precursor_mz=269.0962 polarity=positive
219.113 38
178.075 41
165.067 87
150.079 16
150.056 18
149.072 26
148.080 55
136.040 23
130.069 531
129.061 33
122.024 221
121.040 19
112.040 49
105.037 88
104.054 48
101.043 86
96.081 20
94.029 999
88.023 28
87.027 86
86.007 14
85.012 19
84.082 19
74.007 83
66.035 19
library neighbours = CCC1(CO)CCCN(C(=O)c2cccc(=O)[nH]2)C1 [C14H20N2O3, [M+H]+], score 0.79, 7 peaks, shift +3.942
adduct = [M+H]+
neutral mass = 268.0882
formula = C12H16N2O3S
fragments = 130.069 C6H12NS+, 122.024 C6H4NO2+, 94.029 C5H4NO+
groups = amide; pyridine
smiles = CC1CN(C(=O)c2ncccc2O)CCS(=O)C1
instrument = Bruker timsTOF Pro 2
collision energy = 40 eV
ccs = 153.6
